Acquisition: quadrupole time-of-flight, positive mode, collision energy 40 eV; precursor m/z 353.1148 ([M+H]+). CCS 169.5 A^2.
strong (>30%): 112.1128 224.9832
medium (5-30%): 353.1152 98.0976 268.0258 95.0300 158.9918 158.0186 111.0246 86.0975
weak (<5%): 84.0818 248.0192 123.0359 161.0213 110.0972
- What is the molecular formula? C14H19F3N2O3S
- Which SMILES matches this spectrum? O=S(=O)(NCCN1CCCCC1)c1ccccc1OC(F)(F)F
